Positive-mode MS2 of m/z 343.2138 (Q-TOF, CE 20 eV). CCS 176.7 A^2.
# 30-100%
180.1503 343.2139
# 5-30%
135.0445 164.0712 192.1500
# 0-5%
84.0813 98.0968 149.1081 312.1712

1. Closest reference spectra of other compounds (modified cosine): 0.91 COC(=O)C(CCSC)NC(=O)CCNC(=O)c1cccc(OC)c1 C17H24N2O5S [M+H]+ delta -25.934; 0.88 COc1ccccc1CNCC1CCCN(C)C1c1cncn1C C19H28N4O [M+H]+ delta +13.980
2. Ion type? [M+H]+
3. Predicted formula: C19H26N4O2
4. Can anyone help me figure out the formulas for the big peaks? 180.1503 C10H18N3+; 164.0712 C9H10NO2+; 135.0445 C8H7O2+
5. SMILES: CN1CCCC(CNCc2cccc3c2OCO3)C1c1ccnn1C
